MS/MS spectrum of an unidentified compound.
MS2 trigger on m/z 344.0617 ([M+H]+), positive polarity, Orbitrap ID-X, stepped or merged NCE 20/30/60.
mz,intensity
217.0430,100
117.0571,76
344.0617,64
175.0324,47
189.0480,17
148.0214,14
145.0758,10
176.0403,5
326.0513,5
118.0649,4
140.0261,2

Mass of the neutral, [M+H]+ basis: 344.0617 - 1.0073 = 343.0544 Da
48 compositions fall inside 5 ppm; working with C17H14ClN3OS (-0.5 ppm; RDBE 12).
Observed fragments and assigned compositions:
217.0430 C11H9N2OS+, loss of C6H6ClN
189.0480 C10H9N2S+, loss of C7H6ClNO
175.0324 C9H7N2S+, loss of C8H8ClNO
148.0214 C8H6NS+, loss of C9H9ClN2O
117.0571 C8H7N+, loss of C9H8ClN2OS
So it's O=C(CSc1ncc(-c2ccccc2)[nH]1)Nc1cccc(Cl)c1, which fits C17H14ClN3OS.
